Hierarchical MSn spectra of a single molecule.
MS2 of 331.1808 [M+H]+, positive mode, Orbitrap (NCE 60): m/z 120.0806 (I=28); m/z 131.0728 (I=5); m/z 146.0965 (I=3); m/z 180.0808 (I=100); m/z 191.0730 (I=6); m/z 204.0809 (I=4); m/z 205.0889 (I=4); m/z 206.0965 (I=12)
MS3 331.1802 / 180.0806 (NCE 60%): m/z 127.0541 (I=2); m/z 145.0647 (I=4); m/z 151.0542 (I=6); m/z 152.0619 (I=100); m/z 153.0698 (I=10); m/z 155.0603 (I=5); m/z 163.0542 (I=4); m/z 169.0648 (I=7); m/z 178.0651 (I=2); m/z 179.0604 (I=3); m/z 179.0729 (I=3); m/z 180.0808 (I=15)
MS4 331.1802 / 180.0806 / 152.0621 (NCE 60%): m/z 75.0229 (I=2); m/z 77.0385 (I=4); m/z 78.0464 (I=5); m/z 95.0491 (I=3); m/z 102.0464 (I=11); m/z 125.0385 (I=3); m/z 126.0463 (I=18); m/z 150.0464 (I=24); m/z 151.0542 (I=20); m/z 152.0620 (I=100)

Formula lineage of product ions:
C22H23N2O+, minus C9H13NO gives C13H10N+, minus CH2N gives C12H8+
FORMULA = C22H22N2O
SMILES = Cc1ccc(NCC(O)Cn2c3ccccc3c3ccccc32)cc1
